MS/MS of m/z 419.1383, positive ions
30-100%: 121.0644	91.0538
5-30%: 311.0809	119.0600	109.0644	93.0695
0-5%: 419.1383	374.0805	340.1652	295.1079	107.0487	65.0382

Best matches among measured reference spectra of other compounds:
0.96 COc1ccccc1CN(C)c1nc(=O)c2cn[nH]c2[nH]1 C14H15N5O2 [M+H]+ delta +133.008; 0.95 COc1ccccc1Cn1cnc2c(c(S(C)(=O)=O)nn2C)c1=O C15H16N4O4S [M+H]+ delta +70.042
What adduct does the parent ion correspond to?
[M+H]+
Formula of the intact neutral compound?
C19H22N4O5S
What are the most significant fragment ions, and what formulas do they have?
121.0644 C8H9O+; 119.0600 C7H7N2+; 109.0644 C7H9O+; 93.0695 C7H9+; 91.0538 C7H7+
functional_groups:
amide; methoxy; sulfonamide; benzene ring; furan; pyrazole
Chemical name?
5-(4-{[(2-METHOXYPHENYL)METHYL]SULFAMOYL}-5-METHYLFURAN-2-YL)-N,N-DIMETHYL-1H-PYRAZOLE-4-CARBOXAMIDE
Molecular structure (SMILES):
COc1ccccc1CNS(=O)(=O)c1cc(-c2[nH]ncc2C(=O)N(C)C)oc1C
Which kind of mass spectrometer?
Orbitrap ID-X
CE:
merged NCE 15/20/60
